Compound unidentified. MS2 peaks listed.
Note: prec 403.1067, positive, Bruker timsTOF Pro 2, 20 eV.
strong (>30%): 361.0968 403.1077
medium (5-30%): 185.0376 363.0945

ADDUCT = [M+H]+
FORMULA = C18H18N4O5S
SMILES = COc1ccc(NC(C)=O)cc1NC(=O)CN1C=Nc2ccccc2S1(=O)=O
